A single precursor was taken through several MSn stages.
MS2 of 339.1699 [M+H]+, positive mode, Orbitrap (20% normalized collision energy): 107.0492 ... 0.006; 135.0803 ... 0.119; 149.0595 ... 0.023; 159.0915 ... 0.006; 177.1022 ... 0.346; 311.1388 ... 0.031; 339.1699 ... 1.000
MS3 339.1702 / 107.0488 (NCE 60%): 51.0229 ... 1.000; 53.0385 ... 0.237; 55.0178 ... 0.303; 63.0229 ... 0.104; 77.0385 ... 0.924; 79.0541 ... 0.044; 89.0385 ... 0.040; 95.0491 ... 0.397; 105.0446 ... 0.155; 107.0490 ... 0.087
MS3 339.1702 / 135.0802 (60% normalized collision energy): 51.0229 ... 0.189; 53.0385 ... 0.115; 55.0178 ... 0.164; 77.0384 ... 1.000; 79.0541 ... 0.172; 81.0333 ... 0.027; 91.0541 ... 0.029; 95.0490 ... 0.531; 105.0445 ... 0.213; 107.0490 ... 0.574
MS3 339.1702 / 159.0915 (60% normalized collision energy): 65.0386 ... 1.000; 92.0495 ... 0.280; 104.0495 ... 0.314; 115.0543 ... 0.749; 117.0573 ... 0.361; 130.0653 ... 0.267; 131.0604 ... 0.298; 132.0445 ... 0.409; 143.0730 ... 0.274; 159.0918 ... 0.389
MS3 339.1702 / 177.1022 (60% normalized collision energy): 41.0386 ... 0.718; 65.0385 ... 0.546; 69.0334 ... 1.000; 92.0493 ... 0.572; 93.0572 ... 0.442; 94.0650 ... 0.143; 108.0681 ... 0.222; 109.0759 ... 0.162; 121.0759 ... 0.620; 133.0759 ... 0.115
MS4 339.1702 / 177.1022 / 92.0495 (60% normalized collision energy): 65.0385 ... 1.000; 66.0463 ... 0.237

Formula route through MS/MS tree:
C20H23N2O3+, minus C13H16N2O2 gives C7H7O+
C20H23N2O3+, minus C11H12N2O2 gives C9H11O+
C20H23N2O3+, minus C10H12O3 gives C10H11N2+
C20H23N2O3+, minus C10H10O2 gives C10H13N2O+, minus C4H7NO gives C6H6N+
Q: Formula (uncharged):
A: C20H22N2O3
Q: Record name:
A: 2-(4-ethoxyphenyl)-N-[3-(2-oxopyrrolidin-1-yl)phenyl]acetamide
Q: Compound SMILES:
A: CCOc1ccc(CC(=O)Nc2cccc(N3CCCC3=O)c2)cc1
